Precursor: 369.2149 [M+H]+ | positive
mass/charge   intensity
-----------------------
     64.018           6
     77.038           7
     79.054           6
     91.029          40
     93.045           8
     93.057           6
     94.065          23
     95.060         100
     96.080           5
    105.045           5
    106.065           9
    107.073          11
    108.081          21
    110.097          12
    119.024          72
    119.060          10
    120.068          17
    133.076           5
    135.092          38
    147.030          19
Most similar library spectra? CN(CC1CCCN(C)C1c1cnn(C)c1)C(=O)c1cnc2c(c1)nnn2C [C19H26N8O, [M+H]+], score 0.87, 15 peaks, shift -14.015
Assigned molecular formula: C18H24N8O
Which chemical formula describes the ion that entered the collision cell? C18H25N8O+
Number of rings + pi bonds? 11
Can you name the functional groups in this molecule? amide, tertiary amine, pyridine, piperidine, pyrazole
Proposed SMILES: CN(CC1CCCN(C)C1c1cnn(C)c1)C(=O)c1cnc2[nH]nnc2c1
Which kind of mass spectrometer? Bruker timsTOF Pro 2
Which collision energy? 60 eV
CCS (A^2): 194.2
